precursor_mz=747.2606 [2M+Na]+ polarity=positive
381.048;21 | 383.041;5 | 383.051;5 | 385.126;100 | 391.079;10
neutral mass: 362.1354
formula: C18H17F3N4O
rdbe: 11
instrument: Bruker timsTOF Pro 2
collision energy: stepped 20/40/60 eV
ccs: 255.9
